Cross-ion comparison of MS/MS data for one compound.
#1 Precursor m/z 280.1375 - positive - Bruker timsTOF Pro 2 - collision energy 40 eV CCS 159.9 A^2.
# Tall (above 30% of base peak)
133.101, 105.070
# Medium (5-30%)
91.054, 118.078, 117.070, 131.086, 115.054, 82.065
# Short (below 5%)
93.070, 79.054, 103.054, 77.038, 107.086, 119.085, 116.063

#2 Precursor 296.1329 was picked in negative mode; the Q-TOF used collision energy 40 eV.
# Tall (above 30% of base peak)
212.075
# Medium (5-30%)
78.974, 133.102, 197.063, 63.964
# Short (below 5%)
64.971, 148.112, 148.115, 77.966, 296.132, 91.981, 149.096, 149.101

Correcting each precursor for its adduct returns 297.1408 from 280.1375 as [M+H-H2O]+, 297.1402 from 296.1329 as [M-H]-.
Give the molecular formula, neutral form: C15H23NO3S. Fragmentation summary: from the [M-H]- precursor, 212.075 C10H14NO2S-; 197.063 C10H13O2S-; 133.102 C10H13-; 78.974 HNO2S-; 63.964 O2S-. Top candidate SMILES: Cc1cc(C)c(C)c(S(=O)(=O)NCC(O)C2CC2)c1C.
